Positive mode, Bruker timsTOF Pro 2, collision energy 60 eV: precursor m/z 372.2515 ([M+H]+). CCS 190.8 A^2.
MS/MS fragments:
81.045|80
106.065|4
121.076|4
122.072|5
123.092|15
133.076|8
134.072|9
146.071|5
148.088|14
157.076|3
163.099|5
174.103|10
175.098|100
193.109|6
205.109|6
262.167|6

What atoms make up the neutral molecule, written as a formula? C19H29N7O
SMILES: CNC(=O)c1nc(C)c(C)c(N2CCC(NCc3nccn3C(C)C)C2)n1
